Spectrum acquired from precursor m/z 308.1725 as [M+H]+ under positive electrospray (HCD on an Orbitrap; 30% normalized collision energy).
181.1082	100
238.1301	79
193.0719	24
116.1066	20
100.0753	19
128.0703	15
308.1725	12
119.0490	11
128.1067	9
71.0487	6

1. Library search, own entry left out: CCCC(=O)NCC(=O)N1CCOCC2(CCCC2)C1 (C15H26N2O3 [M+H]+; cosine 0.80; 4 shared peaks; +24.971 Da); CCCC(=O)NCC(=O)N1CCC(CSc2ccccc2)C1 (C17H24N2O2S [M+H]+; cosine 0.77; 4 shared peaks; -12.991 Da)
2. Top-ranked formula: C14H21N5O3
3. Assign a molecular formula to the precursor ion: C14H22N5O3+
4. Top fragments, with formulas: 238.1301 C10H16N5O2+, 193.0719 C8H9N4O2+, 181.1082 C8H13N4O+
5. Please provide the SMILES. CCCC(=O)NCC(=O)Nc1cnc(N2CCOCC2)nc1
